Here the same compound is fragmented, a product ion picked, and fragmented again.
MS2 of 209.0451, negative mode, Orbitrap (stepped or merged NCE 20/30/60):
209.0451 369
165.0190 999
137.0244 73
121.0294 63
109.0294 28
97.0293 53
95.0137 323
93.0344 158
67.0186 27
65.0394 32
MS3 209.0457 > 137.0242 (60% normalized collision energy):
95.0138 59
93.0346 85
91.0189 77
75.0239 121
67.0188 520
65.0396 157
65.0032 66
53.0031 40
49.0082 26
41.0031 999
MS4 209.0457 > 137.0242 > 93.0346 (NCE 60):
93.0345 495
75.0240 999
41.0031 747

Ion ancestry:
C10H9O5- -(C3H4O2)-> C7H5O3- -(CO2)-> C6H5O-
ADDUCT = [M-H]-
FORMULA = C10H10O5
CLASS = Benzenoids > Benzene and substituted derivatives > Benzoic acids and derivatives
NAME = 3,4-Dihydro-3-methyl-4,6,8-trihydroxy-1H-2-benzopyran-1-one
SMILES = CC1OC(=O)c2c(O)cc(O)cc2C1O
